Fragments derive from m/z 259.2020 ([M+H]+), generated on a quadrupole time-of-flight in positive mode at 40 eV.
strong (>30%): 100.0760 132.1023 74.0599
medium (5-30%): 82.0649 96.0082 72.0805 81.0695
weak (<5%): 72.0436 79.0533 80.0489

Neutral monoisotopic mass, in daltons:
258.1943
Loss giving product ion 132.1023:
C7H13NO
Neutral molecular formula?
C13H26N2O3
Report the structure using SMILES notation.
COCC1CN(C(=O)NC(C)C(C)(C)C)CCO1
Title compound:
N-(3,3-dimethylbutan-2-yl)-2-(methoxymethyl)morpholine-4-carboxamide
